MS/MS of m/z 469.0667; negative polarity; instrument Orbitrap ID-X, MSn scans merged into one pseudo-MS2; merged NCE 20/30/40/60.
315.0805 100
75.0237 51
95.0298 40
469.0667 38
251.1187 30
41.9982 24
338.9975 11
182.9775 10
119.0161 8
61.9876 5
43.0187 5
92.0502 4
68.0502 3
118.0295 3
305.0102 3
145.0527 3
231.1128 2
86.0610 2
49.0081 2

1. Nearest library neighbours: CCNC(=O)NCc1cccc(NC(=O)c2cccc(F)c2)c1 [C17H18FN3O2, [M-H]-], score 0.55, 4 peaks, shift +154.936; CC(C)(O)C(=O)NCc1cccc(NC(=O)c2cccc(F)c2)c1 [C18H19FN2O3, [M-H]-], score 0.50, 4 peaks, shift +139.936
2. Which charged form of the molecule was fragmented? [M+Cl]-
3. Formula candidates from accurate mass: C20H19F5O3S (-0.5 ppm), C15H25F2O8PS (-0.7 ppm), C17H23FN2O6S2 (-2.0 ppm), C23H13F3N4O2 (-4.1 ppm), C17H21ClF2N4O3S (-4.1 ppm); 147 CHNOPSFCl formulas within 5 ppm
4. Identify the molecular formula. C17H23FN2O6S2
5. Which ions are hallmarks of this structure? 41.9982 = cyanate
6. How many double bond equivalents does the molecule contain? 7
7. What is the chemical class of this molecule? Benzenoids > Benzene and substituted derivatives > Benzoic acids and derivatives
8. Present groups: amide, sulfone, tertiary amine, benzene ring, morpholine, aryl fluoride
9. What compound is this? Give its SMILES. O=C(NCCN1CCOCC1)c1cc(S(=O)(=O)C2CCS(=O)(=O)C2)ccc1F
